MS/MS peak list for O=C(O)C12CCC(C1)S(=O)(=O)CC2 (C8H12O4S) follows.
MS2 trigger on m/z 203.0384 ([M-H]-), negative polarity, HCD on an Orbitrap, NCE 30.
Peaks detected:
| m/z | rel. int. | ion |
|---|---|---|
| 63.962 | 93 | O2S- |
| 64.970 | 12 | HO2S- |
| 78.985 | 47 | CH3O2S- |
| 79.957 | 3 | O3S- |
| 139.076 | 100 | C8H11O2- |
| 159.048 | 25 | C7H11O2S- |
| 203.038 | 84 | C8H11O4S- |
